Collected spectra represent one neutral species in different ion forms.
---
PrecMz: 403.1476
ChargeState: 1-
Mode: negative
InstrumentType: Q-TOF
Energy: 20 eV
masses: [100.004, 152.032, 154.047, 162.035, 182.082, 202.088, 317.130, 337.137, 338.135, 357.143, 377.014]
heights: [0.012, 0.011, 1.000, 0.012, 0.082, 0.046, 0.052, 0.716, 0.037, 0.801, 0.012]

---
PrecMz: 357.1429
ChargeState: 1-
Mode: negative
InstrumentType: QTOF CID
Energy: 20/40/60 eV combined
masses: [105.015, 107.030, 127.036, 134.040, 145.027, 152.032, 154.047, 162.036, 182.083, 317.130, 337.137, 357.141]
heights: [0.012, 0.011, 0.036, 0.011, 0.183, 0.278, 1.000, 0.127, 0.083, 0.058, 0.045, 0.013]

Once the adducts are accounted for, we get 358.1494 from 403.1476 as [M+HCOO]-, 358.1502 from 357.1429 as [M-H]-.
FORMULA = C17H21F3N2O3
FRAGMENTS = from the [M+HCOO]- precursor, 357.143 C17H20F3N2O3-, 337.137 C17H19F2N2O3-, 317.130 C17H18FN2O3-, 182.082 C9H12NO3-, 154.047 C8H6F2N-
SMILES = COC1CCCCN(CC(=O)NCCc2ccc(F)c(F)c2F)C1=O
